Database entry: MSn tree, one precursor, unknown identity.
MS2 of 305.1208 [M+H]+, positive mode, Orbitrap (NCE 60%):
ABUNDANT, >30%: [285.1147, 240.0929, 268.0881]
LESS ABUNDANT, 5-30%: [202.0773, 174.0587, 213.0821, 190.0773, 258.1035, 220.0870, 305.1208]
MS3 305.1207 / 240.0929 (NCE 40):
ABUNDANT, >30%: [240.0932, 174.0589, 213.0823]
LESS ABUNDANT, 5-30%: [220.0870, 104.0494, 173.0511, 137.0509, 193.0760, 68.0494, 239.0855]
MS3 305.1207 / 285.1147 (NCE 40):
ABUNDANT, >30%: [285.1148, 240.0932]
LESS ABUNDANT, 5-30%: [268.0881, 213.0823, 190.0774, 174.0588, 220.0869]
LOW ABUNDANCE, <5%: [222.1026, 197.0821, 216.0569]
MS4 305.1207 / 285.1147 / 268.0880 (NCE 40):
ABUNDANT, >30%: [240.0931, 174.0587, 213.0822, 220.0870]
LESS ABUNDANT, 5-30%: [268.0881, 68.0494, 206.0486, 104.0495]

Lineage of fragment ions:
C15H15F2N4O+, minus CH4FNO gives C14H11FN3+
C15H15F2N4O+, minus FH gives C15H14FN4O+, minus H3N gives C15H11FN3O+
Q: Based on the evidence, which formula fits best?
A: C15H14F2N4O
Q: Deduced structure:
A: c1ccc(-c2ncnc(N3CCC(F)(C(N)=O)C3)c2F)cc1
